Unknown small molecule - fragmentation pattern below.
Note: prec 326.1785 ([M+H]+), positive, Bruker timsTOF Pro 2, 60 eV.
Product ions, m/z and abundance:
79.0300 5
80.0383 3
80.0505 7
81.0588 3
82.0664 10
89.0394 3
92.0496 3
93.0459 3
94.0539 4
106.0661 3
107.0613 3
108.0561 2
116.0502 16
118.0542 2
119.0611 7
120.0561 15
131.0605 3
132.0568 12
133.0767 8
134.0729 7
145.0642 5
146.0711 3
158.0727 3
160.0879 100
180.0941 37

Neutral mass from [M+H]+: 326.1785 - 1.0073 = 325.1712 Da.
Formula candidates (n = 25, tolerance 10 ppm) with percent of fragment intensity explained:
C15H21F2N5O -0.6 ppm, 100%
C17H25ClFN3 -2.7 ppm, 99%
C18H20FN5 +2.9 ppm, 100%
C15H24FN5S -7.4 ppm, 100%
C13H23N7OS +8.4 ppm, 100%
Coverage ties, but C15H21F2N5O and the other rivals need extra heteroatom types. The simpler C18H20FN5 is right (+2.9 ppm; RDBE 11).
Main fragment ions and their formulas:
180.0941 C9H11FN3+, loss of C9H10N2
160.0879 C9H10N3+, loss of C9H11FN2
133.0767 C8H9N2+, loss of C10H12FN3
132.0568 C7H6N3+, loss of C11H15FN2
120.0561 C6H6N3+, loss of C12H15FN2
119.0611 C7H7N2+, loss of C11H14FN3
116.0502 C8H6N+, loss of C10H15FN4
82.0664 C5H8N+, loss of C13H13FN4
80.0505 C5H6N+, loss of C13H15FN4
Bond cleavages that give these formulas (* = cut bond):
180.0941 *CC1CC(F)CN1c1ccncn1
160.0879 *CC1CC(*)CN1c1ccncn1
133.0767 *N(*)Cc1cccc(C#N)c1
116.0502 *Cc1cccc(C#N)c1
Conclusion: 3-[({[(2S,4S)-4-fluoro-1-(pyrimidin-4-yl)pyrrolidin-2-yl]methyl}(methyl)amino)methyl]benzonitrile, C18H20FN5, CN(Cc1cccc(C#N)c1)CC1CC(F)CN1c1ccncn1.
